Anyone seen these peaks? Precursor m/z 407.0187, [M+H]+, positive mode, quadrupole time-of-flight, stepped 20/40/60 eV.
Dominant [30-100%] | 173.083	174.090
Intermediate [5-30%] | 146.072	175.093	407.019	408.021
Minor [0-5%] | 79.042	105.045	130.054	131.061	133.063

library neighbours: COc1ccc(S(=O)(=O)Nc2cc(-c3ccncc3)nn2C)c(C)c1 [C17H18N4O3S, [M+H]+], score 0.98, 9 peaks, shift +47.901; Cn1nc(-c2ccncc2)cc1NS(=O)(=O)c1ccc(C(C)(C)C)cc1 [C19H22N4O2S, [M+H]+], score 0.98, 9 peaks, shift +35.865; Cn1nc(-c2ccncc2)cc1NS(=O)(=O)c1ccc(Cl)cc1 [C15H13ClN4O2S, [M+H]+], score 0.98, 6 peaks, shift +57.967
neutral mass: 406.0099
formula: C16H15BrN4O2S
groups: sulfonamide, benzene ring, pyridine, pyrazole, aryl bromide
smiles: O=S(=O)(Nc1cc(-c2ccncc2)nn1C)c1ccc(Br)c(C)c1
